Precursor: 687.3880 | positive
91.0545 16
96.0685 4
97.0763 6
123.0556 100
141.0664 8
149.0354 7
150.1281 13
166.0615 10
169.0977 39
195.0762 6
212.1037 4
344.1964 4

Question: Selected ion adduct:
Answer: [2M+H]+
Question: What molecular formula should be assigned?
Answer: C19H25N3O3
Question: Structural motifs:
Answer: ester, urea, benzene ring
Question: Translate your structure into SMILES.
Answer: CCOC(=O)c1cc(NC(=O)NC(C)CCc2ccccc2)cn1C
Question: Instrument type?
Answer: Bruker timsTOF Pro 2
Question: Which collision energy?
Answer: 60 eV
Question: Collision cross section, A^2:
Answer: 269.9
